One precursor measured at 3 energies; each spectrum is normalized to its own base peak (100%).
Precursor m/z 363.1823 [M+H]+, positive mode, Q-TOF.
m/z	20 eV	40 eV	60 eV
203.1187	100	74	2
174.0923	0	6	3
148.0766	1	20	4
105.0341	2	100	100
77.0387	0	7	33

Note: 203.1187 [C12H15N2O+] is the top peak at low CE, replaced by 105.0341 [C7H5O+] once the energy is high.
- Interpreted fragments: 203.1187 C12H15N2O+, 148.0766 C9H10NO+, 105.0341 C7H5O+, 77.0387 C6H5+
- Determine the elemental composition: C21H22N4O2
- Inferred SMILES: O=C(c1ccccc1)N1CCN(CCc2nc3ccccc3c(=O)[nH]2)CC1
- Can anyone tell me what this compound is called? 2-[2-(4-benzoylpiperazin-1-yl)ethyl]-3,4-dihydroquinazolin-4-one
